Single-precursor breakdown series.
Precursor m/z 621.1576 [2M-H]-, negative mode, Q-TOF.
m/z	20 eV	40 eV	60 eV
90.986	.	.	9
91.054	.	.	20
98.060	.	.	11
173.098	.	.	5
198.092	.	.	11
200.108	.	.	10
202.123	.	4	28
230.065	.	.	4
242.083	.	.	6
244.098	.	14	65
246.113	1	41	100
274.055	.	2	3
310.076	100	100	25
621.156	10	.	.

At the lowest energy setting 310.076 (C14H16NO5S-) is the base peak; at the highest, 246.113 (C14H16NO3-) is.
Formula: C14H17NO5S
Name: 3-{2-[(1,1-dioxo-1lambda6-thiolan-3-yl)formamido]ethyl}benzoic acid
Smiles: O=C(O)c1cccc(CCNC(=O)C2CCS(=O)(=O)C2)c1
